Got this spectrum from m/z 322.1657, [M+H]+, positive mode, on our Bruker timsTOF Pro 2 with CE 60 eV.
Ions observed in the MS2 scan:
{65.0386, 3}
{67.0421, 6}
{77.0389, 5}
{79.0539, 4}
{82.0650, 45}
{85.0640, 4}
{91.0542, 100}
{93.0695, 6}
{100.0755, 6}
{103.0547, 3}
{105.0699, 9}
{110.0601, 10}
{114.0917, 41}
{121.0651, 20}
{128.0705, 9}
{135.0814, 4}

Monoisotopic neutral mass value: 321.1576
Possible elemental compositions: C14H24FNO6 (-1.1 ppm), C17H23NO5 (+2.5 ppm), C16H24N3O2P (-6.8 ppm); 24 CHNOPSFCl formulas within 10 ppm
Predicted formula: C17H23NO5
Which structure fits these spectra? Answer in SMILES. COCC1(C(=O)O)CCCN1C(=O)CCc1ccccc1OC
